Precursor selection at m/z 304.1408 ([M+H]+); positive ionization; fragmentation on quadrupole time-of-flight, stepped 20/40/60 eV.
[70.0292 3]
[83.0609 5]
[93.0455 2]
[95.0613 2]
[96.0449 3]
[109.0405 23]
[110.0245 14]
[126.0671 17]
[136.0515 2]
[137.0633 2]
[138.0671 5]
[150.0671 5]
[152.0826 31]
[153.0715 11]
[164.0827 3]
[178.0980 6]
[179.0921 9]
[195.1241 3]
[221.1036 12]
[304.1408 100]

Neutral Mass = 303.1331
Candidate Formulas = C14H17N5O3 (+1.3 ppm), C9H20F3N5OS (-1.8 ppm), C8H19F2N5O5 (-6.3 ppm); 29 CHNOPSFCl formulas within 10 ppm
Formula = C14H17N5O3
Fragments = 221.1036 C10H13N4O2+, 152.0826 C7H10N3O+, 126.0671 C5H8N3O+, 110.0245 C5H4NO2+, 109.0405 C5H5N2O+
Smiles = COc1ccnc(N2CCN(C(=O)c3cc(C)on3)CC2)n1
